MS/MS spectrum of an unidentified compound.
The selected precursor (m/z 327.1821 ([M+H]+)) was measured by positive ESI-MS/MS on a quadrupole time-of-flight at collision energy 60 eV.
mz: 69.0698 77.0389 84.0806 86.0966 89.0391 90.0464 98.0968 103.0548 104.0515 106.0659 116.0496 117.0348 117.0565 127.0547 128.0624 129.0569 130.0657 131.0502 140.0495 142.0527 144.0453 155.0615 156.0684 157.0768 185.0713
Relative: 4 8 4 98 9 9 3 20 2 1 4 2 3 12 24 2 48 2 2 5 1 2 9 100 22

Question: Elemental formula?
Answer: C18H22N4O2
Question: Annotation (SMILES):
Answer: O=C(Cc1ccc(-n2cccn2)cc1)NCC(=O)N1CCCCC1
Question: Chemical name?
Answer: N-[2-oxo-2-(piperidin-1-yl)ethyl]-2-[4-(1H-pyrazol-1-yl)phenyl]acetamide
